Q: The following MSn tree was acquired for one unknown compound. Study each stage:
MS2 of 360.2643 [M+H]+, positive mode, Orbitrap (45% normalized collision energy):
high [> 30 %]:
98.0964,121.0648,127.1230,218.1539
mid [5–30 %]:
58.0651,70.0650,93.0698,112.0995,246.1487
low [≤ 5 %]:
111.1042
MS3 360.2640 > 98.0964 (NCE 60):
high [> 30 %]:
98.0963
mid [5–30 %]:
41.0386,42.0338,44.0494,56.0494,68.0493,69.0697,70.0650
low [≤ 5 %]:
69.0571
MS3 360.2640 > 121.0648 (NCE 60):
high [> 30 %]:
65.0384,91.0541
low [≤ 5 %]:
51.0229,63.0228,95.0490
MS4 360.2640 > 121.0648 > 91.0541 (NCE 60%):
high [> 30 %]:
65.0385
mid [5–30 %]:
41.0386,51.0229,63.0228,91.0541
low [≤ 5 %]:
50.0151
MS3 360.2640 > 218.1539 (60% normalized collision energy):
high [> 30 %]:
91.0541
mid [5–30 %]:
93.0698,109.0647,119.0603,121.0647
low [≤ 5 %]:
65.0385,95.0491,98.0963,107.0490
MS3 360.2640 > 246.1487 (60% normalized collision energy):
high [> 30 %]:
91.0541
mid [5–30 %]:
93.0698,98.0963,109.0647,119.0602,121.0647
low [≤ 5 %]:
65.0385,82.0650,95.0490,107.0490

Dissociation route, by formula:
C21H34N3O2+ -(C15H22N2O2)-> C6H12N+
C21H34N3O2+ -(C13H25N3O)-> C8H9O+ -(CH2O)-> C7H7+
C21H34N3O2+ -(C7H14N2O)-> C14H20NO+
C21H34N3O2+ -(C6H14N2)-> C15H20NO2+
{"formula": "C21H33N3O2", "smiles": "Cc1ccccc1OCC(=O)N1CCC(CN2CCN(C)CC2C)CC1"}
